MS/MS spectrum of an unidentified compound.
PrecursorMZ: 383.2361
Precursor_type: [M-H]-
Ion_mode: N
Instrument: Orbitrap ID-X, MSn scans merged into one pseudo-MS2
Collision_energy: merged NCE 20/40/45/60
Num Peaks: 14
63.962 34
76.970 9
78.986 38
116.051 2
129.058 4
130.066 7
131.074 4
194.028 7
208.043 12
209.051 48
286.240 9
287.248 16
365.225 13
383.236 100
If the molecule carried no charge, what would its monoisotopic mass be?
384.2447
What's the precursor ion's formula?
C20H35N2O3S-
Annotated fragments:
365.225 C20H33N2O2S-; 287.248 C19H31N2-; 209.051 C10H11NO2S-; 78.986 CH3O2S-; 63.962 O2S-
The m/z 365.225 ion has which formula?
C20H33N2O2S-
What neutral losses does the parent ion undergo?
H2O (water) to 365.225
Q: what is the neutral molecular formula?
C20H36N2O3S
Ring/double-bond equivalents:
4
Class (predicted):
Phenylbutylamines
Notes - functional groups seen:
alcohol, tertiary amine, aniline nitrogen, sulfonamide, benzene ring
Elucidated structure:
CCCCCCCN(CC)CCCC(O)c1ccc(NS(C)(=O)=O)cc1
Name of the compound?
Ibutilide
